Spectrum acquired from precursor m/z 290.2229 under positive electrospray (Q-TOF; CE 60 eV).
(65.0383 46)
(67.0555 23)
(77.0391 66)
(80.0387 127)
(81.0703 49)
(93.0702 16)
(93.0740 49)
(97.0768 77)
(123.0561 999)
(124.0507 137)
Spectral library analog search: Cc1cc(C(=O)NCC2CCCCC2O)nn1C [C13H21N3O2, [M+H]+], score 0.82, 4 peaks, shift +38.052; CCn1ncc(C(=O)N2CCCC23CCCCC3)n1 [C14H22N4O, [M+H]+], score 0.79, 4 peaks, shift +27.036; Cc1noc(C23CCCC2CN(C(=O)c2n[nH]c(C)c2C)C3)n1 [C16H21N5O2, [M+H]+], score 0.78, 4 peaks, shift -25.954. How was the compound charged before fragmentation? [M+H-H2O]+. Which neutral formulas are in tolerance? C17H29N3O2 (+0.7 ppm), C16H34ClNO2 (-5.3 ppm), C13H25N9 (+9.4 ppm); 9 CHNOPSFCl formulas within 10 ppm. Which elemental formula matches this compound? C17H29N3O2. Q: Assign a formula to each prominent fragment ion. 124.0507 C5H6N3O+, 123.0561 C6H7N2O+, 80.0387 C4H4N2+. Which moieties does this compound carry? amide; alcohol; pyrazole. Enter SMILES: Cc1cc(C(=O)NCC2(O)CCC(C(C)(C)C)CC2)n(C)n1.
